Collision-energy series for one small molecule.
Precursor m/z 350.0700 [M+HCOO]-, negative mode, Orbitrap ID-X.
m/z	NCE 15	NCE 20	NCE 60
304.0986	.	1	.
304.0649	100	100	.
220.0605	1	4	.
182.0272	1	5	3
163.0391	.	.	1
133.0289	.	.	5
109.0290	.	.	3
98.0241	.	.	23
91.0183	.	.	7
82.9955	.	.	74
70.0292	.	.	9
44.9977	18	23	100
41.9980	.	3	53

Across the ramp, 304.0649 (C15H14NO4S-) is the base peak at the low end and 44.9977 (CHO2-) at the high end.
Question: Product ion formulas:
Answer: 304.0649 C15H14NO4S-, 98.0241 C4H4NO2-, 82.9955 C4H3S-, 44.9977 CHO2-, 41.9980 CNO-
Question: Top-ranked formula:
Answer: C15H15NO4S
Question: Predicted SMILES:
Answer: C(NC(=O)c1cccs1)C(C)(O)c1ccc2c(c1)OCO2
